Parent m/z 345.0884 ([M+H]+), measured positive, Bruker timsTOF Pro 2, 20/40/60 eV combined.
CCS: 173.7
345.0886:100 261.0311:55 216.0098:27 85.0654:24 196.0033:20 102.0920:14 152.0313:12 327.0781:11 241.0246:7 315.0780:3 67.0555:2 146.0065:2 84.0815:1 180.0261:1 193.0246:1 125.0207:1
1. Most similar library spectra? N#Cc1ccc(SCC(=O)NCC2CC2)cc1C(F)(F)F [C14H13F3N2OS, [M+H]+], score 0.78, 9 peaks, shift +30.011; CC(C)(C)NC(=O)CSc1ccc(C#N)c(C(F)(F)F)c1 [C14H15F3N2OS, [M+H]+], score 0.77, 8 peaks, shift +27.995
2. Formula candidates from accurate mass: C15H15F3N2O2S (+1.4 ppm), C25H12O2 (-7.6 ppm), C10H16N8O2S2 (-7.7 ppm); 112 CHNOPSFCl formulas within 10 ppm
3. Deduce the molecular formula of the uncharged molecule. C15H15F3N2O2S
4. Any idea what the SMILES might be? N#Cc1ccc(SCC(=O)NC2CCOCC2)cc1C(F)(F)F
